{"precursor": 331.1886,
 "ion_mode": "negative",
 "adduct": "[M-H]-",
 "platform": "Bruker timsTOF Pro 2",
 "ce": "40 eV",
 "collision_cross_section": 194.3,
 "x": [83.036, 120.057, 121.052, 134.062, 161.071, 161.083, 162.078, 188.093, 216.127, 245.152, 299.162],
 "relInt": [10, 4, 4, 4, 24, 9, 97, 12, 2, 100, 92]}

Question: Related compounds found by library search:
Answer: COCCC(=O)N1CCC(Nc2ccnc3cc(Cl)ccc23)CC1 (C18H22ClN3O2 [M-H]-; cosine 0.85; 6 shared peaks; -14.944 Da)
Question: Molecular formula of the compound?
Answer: C16H24N6O2
Question: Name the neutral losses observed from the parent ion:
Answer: CH4O (methanol) to 299.162
Question: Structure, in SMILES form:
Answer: CCc1cc(NC2CCN(C(=O)CCOC)CC2)n2ncnc2n1
